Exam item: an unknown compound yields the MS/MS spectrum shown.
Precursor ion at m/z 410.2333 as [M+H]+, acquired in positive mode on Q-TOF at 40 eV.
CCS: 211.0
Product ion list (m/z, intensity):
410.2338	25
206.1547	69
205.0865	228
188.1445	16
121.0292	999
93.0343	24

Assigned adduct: [M+H]+. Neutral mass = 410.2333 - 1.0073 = 409.2260 Da.
10 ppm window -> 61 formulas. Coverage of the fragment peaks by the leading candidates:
C18H31N7O2S +0.1 ppm, 100%
C22H32FNO5 -1.0 ppm, 100%
C25H31NO4 +1.7 ppm, 100%
C20H32ClN5O2 +3.8 ppm, 100%
C19H32N5O3P +4.3 ppm, 100%
Result: C25H31NO4 (+1.7 ppm, RDBE 11). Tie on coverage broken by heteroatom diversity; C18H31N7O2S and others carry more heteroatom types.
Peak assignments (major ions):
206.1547 C13H20NO+, loss of C12H12O3
205.0865 C12H13O3+, loss of C13H19NO
121.0292 C7H5O2+, loss of C18H27NO2
Candidate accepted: OCC1(Cc2ccccc2)CCN(C(=O)c2ccc(OC3CCOCC3)cc2)CC1, C25H31NO4.
